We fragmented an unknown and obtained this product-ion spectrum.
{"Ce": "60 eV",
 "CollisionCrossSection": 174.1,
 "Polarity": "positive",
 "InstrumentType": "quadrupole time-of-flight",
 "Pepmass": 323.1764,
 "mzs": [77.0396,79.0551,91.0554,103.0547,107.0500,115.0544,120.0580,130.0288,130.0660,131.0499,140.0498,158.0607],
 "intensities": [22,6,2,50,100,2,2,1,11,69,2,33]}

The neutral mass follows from [M+H]+ as 323.1764 - 1.0073 = 322.1691 Da.
Formula: C20H22N2O2, +3.1 ppm, RDBE 11 (one of 28 candidates at 10 ppm).
Consistent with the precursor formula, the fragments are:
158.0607 C10H8NO+, loss of C10H15NO
131.0499 C9H7O+, loss of C11H16N2O
130.0660 C9H8N+, loss of C11H15NO2
107.0500 C7H7O+, loss of C13H16N2O; hydroxybenzyl
103.0547 C8H7+, loss of C12H16N2O2
79.0551 C6H7+, loss of C14H16N2O2
77.0396 C6H5+, loss of C14H18N2O2; phenyl
Proposed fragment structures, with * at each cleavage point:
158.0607 *Cc1cc2ccccc2c(=O)[nH]1
107.0500 *Cc1ccc(O)cc1
79.0551 *c1ccc(*)cc1
77.0396 *c1ccc(*)cc1
Solution: 3-({[1-(4-hydroxyphenyl)propan-2-yl](methyl)amino}methyl)-1,2-dihydroisoquinolin-1-one (C20H22N2O2), SMILES c1c(CN(C)C(C)Cc2ccc(O)cc2)[nH]c(=O)c2ccccc12.
